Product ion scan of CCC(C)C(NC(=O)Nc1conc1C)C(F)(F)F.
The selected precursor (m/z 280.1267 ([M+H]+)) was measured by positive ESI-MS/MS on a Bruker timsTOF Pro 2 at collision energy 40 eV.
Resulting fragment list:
67.052 2 / 69.043 3 = C3H5N2+ / 71.060 27 = C3H7N2+ / 72.044 48 / 77.020 14 / 77.038 21 / 79.054 52 / 82.028 46 = C4H4NO+ / 91.036 3 = C4H5F2+ / 99.059 100 = C6H8F+ / 113.056 3 = C4H8F3+ / 126.085 2 / 126.090 3
CCS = 166.5
